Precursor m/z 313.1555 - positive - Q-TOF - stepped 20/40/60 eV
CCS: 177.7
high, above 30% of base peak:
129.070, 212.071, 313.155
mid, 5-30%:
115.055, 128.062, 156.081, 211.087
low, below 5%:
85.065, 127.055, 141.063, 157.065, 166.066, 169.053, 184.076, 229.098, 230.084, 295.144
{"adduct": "[M+H]+", "neutral_mass": "312.1474", "candidate_formulas": "C10H22ClFN6O2 (+1.7 ppm), C15H27ClF2S (-2.5 ppm), C18H20N2O3 (+2.7 ppm), C17H25ClO3 (-3.2 ppm); 36 CHNOPSFCl formulas within 10 ppm", "formula": "C18H20N2O3", "neutral_losses": "H2O (water) to 295.144", "smiles": "Cc1[nH]c(=O)c(C(=O)NCC2CCCO2)cc1-c1ccccc1"}
